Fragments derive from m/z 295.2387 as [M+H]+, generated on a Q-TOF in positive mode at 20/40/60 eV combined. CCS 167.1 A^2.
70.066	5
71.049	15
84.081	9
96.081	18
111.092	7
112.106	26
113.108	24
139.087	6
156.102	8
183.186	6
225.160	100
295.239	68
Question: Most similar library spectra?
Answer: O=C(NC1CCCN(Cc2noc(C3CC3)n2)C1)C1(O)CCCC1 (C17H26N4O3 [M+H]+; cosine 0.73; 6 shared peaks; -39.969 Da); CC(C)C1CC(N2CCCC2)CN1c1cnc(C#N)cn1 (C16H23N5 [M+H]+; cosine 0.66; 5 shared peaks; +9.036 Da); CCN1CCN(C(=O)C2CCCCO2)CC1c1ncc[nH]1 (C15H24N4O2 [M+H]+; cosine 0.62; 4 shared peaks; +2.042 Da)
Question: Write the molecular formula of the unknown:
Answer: C17H30N2O2
Question: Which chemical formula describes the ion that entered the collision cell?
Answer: C17H31N2O2+
Question: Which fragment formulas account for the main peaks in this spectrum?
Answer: 225.160 C12H21N2O2+; 156.102 C8H14NO2+; 139.087 C7H11N2O+; 113.108 C6H13N2+; 111.092 C6H11N2+; 96.081 C6H10N+; 84.081 C5H10N+; 71.049 C4H7O+
Question: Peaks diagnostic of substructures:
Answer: 70.066 = pyrrolinium (proline/pyrrolidine immonium)
Question: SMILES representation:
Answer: CC(C)C1CC(N2CCCC2)CN1C(=O)CC1CCCO1
